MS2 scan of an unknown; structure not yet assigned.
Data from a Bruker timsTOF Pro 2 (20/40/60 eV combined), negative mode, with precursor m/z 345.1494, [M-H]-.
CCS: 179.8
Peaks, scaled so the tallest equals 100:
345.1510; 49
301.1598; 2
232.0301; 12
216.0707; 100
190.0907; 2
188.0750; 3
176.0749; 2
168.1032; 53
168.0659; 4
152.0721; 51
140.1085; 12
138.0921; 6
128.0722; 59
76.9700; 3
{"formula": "C15H26N2O5S", "groups": "carboxylic acid; amide; sulfonamide; piperidine", "smiles": "CC1CCC(NS(=O)(=O)CC(=O)N2CCCCC2C(=O)O)CC1"}
